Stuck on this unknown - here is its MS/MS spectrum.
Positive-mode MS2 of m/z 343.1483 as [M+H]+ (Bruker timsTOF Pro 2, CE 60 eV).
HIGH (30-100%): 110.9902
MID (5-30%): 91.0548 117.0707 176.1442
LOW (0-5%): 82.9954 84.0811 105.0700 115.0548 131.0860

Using [M+H]+, the arithmetic 343.1483 - 1.0073 gives 342.1410 Da for M.
Accurate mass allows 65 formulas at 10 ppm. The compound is C19H22N2O2S (+2.4 ppm, 10 rings plus double bonds).
Product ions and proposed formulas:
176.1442 C12H18N+, loss of C7H5NO2S
131.0860 C10H11+, loss of C9H12N2O2S
117.0707 C9H9+, loss of C10H14N2O2S
110.9902 C5H3OS+, loss of C14H20N2O
91.0548 C7H7+, loss of C12H16N2O2S; benzyl/tropylium
82.9954 C4H3S+, loss of C15H20N2O2
Substructure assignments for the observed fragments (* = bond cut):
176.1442 *N1CCC(Cc2ccccc2)CC1
110.9902 *C(=O)c1cccs1
91.0548 *Cc1ccccc1
82.9954 *c1cccs1
Structure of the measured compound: N-[2-(4-benzylpiperidin-1-yl)-2-oxoethyl]thiophene-2-carboxamide, C19H22N2O2S, O=C(NCC(=O)N1CCC(Cc2ccccc2)CC1)c1cccs1.
